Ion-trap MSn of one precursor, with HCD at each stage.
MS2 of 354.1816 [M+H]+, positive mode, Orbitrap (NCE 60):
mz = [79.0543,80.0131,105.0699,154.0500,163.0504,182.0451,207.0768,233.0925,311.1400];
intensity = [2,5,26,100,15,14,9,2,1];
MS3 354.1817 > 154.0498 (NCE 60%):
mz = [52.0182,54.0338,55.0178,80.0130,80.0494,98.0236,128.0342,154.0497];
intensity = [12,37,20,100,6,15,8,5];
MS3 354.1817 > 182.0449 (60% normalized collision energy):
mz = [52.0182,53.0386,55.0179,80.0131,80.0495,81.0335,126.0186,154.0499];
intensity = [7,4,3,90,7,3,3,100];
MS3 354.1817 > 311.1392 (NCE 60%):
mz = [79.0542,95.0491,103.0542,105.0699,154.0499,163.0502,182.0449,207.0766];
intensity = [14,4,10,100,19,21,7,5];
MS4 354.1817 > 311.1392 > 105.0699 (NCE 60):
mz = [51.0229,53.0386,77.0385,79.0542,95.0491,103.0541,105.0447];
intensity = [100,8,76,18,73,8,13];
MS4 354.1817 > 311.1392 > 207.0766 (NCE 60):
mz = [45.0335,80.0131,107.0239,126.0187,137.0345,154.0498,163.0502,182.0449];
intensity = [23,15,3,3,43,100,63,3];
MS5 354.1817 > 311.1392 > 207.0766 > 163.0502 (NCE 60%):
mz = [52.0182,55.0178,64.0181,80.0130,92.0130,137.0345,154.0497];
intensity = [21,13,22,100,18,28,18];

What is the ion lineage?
C20H24N3O3+ -(C2H5N)-> C18H19N2O3+ -(C10H10N2O3)-> C8H9+
C20H24N3O3+ -(C2H5N)-> C18H19N2O3+ -(C8H8)-> C10H11N2O3+ -(C2H4O)-> C8H7N2O2+
Q: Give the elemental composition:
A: C20H23N3O3
Q: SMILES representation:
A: O=C(c1ccc2c(n1)OCCO2)N1CCN(CCc2ccccc2)CC1
